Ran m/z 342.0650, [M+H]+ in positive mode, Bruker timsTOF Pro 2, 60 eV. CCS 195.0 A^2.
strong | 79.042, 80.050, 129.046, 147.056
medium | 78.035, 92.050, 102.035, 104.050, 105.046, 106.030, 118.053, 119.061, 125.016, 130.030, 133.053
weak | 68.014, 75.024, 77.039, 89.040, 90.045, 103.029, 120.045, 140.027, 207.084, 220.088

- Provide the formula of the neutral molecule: C17H12ClN3O3
- SMILES: O=C(Nc1cc(Cl)cc2c1OCC2)c1cc(-c2cccnc2)on1
- Any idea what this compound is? N-(5-chloro-2,3-dihydro-1-benzofuran-7-yl)-5-(pyridin-3-yl)-1,2-oxazole-3-carboxamide
